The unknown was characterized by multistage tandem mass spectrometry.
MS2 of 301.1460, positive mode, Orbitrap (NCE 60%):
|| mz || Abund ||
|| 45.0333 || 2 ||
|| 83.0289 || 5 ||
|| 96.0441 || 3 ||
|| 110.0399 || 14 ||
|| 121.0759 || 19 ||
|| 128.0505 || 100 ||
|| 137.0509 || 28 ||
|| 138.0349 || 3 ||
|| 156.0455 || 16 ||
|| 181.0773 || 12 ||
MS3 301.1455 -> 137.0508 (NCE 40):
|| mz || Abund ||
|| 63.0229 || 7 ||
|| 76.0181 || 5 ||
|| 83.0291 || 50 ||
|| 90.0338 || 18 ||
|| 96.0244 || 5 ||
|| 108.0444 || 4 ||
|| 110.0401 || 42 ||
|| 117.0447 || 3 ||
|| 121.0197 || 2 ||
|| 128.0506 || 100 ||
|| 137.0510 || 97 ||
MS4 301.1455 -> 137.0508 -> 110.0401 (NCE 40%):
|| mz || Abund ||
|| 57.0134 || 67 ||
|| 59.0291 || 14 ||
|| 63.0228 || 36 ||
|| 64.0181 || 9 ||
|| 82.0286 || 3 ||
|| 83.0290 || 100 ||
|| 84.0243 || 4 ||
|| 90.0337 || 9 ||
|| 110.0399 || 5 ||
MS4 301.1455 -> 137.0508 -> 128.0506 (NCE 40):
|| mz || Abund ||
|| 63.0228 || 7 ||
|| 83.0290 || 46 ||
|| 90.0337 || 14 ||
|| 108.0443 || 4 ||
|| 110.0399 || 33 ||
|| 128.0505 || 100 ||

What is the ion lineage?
C16H18FN4O+ -(C9H12N2O)-> C7H6FN2+ -(CHN)-> C6H5FN+
Adduct	[M+H]+
Formula	C16H17FN4O
Smiles	Cc1nc(C(=O)N2CCN(c3ccccn3)CC2)ccc1F
